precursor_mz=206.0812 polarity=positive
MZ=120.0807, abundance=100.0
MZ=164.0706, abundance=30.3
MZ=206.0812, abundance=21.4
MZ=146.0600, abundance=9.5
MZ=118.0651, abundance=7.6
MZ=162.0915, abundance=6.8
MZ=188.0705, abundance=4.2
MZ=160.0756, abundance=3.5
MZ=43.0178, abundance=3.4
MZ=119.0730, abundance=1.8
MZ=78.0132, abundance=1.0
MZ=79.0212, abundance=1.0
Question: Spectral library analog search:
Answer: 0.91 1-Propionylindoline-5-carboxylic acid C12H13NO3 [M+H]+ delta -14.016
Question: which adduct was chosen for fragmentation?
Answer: [M+H]+
Question: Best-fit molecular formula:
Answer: C11H11NO3
Question: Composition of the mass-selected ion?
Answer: C11H12NO3+
Question: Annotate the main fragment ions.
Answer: 188.0705 C11H10NO2+, 164.0706 C9H10NO2+, 162.0915 C10H12NO+, 160.0756 C10H10NO+, 146.0600 C9H8NO+, 120.0807 C8H10N+, 118.0651 C8H8N+, 43.0178 C2H3O+
Question: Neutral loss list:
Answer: H2O (water) to 188.0705; C2H2O (ketene) to 164.0706; CO2 (carbon dioxide) to 162.0915; CH2O2 (formic acid (or H2O + CO)) to 160.0756
Question: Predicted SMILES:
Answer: CC(=O)N1CCc2cc(C(=O)O)ccc21
Question: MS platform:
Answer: Orbitrap ID-X
Question: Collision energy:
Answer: 30% (normalized)
